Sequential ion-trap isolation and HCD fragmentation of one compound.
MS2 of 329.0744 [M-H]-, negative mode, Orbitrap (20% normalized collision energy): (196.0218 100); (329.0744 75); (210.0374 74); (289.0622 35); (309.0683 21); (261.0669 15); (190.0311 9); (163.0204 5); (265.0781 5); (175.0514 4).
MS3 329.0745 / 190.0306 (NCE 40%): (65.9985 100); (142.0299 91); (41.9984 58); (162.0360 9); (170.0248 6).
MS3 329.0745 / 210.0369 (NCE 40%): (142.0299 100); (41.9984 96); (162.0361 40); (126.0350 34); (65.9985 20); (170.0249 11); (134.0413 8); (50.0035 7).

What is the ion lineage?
C17H11F2N2O3-, minus C7H6FNO gives C10H5FNO2-
C17H11F2N2O3-, minus C7H5NO gives C10H6F2NO2-
1. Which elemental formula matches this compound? C17H12F2N2O3
2. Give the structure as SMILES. O=C(CN1C(=O)c2ccccc2C(F)(F)C1=O)Nc1ccccc1
